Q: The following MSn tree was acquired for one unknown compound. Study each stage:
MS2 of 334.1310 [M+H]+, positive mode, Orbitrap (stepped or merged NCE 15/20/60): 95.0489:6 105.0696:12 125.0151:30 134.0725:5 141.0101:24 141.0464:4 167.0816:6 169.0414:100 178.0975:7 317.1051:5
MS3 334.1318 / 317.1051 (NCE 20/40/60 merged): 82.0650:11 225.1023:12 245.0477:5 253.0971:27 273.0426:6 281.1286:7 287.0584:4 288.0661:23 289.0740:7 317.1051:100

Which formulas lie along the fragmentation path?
C17H21ClN3O2+, minus H3N gives C17H18ClN2O2+
{"formula": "C17H20ClN3O2", "smiles": "CCOc1cc(Cl)ccc1CNC(=O)c1cc(C2CC2)n(C)n1"}
